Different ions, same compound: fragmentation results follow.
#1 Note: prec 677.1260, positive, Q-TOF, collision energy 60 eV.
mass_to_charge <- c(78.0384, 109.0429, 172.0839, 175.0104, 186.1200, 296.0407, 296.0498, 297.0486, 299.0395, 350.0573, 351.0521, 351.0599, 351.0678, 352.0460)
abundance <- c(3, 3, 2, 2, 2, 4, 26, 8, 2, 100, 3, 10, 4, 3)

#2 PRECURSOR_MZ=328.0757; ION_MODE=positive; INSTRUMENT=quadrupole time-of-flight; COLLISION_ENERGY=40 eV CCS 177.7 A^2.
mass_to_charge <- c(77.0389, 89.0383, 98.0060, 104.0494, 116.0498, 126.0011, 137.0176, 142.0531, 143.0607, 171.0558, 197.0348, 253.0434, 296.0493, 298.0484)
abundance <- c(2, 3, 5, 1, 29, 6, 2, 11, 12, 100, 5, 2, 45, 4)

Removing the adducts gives 327.0684 from 677.1260 as [2M+Na]+; 327.0684 from 328.0757 as [M+H]+.
Neutral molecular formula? C16H13N3O3S
Q: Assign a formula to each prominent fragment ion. from the [M+H]+ precursor, 296.0493 C15H10N3O2S+, 197.0348 C11H5N2O2+, 171.0558 C10H7N2O+, 143.0607 C9H7N2+, 126.0011 C5H4NOS+
Best-matching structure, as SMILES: COC(=O)c1cc(C(=O)Nc2ccsc2)n(-c2ccccc2)n1
